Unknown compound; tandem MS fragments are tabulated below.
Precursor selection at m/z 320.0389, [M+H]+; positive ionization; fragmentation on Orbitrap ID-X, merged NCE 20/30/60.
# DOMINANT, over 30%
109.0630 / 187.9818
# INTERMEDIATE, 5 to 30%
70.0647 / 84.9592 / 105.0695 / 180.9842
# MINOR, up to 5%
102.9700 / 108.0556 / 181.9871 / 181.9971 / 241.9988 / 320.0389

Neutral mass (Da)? 319.0320
Give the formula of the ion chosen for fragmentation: C14H15BrN3O+
What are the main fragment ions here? 187.9818 C5H7BrN3+, 109.0630 C5H7N3+, 105.0695 C8H9+
Determine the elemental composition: C14H14BrN3O
Structure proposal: Cc1ccccc1CC(=O)N1CCn2ncc(Br)c21
